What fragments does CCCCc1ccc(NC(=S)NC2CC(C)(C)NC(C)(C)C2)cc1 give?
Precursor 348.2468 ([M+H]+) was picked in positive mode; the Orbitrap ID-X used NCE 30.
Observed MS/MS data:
Small at m/z 140.1434 [C9H18N+], 199.1261 [C10H19N2S+].
Medium at m/z 84.0806 [C5H10N+], 275.1577 [C16H23N2S+], 331.2198 [C20H31N2S+], 348.2463 [C20H34N3S+].
Large at m/z 58.0650 [C3H8N+], 123.1167 [C9H15+], 209.1107 [C11H17N2S+].
